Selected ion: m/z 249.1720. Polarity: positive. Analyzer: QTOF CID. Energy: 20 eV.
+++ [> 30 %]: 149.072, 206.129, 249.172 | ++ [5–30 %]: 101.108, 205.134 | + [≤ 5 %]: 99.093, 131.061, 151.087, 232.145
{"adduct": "[M+H]+", "formula": "C13H20N4O", "smiles": "CC(C)c1ncncc1C(=O)N1CCCNCC1"}
